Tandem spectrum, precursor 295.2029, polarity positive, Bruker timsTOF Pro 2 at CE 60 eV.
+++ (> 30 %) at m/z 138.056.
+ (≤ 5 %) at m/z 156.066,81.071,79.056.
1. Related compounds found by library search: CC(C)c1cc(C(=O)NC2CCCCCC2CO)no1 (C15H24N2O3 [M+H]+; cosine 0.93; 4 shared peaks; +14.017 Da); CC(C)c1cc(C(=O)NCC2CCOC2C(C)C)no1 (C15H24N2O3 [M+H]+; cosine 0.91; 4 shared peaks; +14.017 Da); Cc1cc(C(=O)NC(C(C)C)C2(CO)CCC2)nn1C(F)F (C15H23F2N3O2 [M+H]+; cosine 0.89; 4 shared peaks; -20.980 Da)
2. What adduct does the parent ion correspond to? [M+H]+
3. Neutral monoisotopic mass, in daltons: 294.1943
4. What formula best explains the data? C16H26N2O3
5. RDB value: 5
6. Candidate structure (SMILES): CC(C)c1cc(C(=O)NCC2CCOC2C(C)(C)C)no1
